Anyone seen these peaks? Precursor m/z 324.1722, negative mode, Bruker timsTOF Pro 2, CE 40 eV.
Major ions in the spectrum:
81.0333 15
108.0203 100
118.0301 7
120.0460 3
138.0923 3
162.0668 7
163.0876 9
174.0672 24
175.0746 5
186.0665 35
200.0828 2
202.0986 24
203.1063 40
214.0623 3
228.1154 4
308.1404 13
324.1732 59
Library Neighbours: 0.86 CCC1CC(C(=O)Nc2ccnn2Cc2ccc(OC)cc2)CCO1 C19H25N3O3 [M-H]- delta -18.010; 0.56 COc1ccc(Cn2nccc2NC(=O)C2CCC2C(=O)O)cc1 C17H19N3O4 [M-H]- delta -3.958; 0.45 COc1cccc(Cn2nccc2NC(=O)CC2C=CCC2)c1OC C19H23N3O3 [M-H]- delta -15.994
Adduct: [M-H]-
Candidate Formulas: C19H23N3O2 (+1.4 ppm), C16H24FN3O3 (-2.1 ppm), C9H24FN9OS (-4.2 ppm), C14H21F2N7 (-9.8 ppm); 27 CHNOPSFCl formulas within 10 ppm
Formula: C19H23N3O2
Fragments: 202.0986 C11H12N3O-, 186.0665 C10H8N3O-, 108.0203 C4H2N3O-
Smiles: COc1ccc(Cn2nccc2NC(=O)C2CC3CCC2C3)cc1
